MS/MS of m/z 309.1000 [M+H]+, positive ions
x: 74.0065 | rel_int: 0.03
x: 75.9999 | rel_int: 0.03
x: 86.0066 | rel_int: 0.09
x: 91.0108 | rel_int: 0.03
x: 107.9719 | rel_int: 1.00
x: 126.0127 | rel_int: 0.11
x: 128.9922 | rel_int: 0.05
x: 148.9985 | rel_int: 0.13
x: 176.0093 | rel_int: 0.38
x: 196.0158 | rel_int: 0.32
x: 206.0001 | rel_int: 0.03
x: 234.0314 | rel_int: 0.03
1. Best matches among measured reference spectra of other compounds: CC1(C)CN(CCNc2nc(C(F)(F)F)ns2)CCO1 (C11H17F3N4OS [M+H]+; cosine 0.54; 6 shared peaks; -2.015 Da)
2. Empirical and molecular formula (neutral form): C11H15F3N4OS
3. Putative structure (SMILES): CC(C)CC1C(=O)NCCN1c1nc(C(F)(F)F)ns1
4. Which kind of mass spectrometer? Bruker timsTOF Pro 2
5. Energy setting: 60 eV
6. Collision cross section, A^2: 164.4
